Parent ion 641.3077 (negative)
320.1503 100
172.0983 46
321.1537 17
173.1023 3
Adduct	[2M-H]-
Neutral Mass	321.1576
Formula	C17H23NO5
Fragments	320.1503 C17H22NO5-, 172.0983 C8H14NO3-
Rdbe	7
Groups	carboxylic acid; amide; methoxy; benzene ring
Smiles	COc1ccccc1CC(=O)NCC(C(=O)O)C1CCOCC1
Instrument	Bruker timsTOF Pro 2
Collision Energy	40 eV
Ccs	245.8
